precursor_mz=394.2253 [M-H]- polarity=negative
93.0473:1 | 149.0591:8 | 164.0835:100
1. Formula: C22H29N5O2
2. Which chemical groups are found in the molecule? amide; tertiary amine; urea; benzene ring; pyridine; piperidine
3. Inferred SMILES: c1ccc(CN2CCCC(CNC(=O)Nc3ccnc(C(=O)N(C)C)c3)C2)cc1
4. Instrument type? Bruker timsTOF Pro 2
5. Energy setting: 40 eV
6. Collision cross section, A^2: 207.3
